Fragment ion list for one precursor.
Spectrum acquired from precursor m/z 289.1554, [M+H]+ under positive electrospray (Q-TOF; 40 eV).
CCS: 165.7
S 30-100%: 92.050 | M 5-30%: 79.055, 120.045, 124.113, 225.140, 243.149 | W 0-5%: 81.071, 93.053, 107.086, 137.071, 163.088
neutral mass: 288.1474
fragments: 243.149 C15H19N2O+, 225.140 C15H17N2+, 124.113 C8H14N+, 120.045 C7H6NO+, 107.086 C8H11+, 92.050 C6H6N+, 81.071 C6H9+, 79.055 C6H7+
neutral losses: CH2O2 (formic acid (or H2O + CO)) to 243.149
formula: C16H20N2O3
groups: carboxylic acid, amide, pyridine, pyrrolidine
smiles: Cc1cccc(C(=O)N2C(C(=O)O)CC3CCCCC32)n1
